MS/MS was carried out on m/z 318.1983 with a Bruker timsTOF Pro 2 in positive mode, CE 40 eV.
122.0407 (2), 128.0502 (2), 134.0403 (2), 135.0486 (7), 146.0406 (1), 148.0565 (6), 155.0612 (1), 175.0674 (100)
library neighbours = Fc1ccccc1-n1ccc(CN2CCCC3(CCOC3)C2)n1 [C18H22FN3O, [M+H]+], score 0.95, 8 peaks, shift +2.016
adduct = [M+H]+
candidate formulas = C18H24FN3O (+2.2 ppm), C17H29ClFNO (-3.6 ppm), C12H26F3N3O3 (-5.1 ppm), C13H24F5N3 (+6.3 ppm); 16 CHNOPSFCl formulas within 10 ppm
formula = C18H24FN3O
fragments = 175.0674 C10H8FN2+
smiles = CC(C)N(Cc1ccn(-c2ccccc2F)n1)C1CCOCC1
name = N-{[1-(2-fluorophenyl)-1H-pyrazol-3-yl]methyl}-N-(propan-2-yl)oxan-4-amine
